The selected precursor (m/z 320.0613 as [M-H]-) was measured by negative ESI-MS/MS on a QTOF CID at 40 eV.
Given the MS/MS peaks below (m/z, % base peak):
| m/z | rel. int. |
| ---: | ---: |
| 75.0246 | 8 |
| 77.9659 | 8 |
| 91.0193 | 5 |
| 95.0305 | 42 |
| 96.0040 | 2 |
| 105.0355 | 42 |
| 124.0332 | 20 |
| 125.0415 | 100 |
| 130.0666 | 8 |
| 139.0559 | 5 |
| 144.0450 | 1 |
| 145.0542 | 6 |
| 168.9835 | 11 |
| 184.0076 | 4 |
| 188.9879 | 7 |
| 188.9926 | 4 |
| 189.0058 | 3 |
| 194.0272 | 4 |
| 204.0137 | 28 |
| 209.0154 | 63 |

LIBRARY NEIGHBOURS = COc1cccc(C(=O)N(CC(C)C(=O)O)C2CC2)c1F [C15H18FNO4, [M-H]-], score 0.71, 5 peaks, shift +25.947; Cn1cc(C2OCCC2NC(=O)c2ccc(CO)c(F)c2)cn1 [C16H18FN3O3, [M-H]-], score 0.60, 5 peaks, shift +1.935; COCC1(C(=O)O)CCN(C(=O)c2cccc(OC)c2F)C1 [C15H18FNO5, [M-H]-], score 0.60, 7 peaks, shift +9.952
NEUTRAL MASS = 321.0682
FORMULA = C12H16FNO6S
FRAGMENTS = 209.0154 C9H7NO3S-; 125.0415 C7H6FO-; 95.0305 C6H4F-
GROUPS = carboxylic acid; methoxy; sulfonamide; benzene ring; aryl fluoride
SMILES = COCC(C)(NS(=O)(=O)c1cccc(OC)c1F)C(=O)O
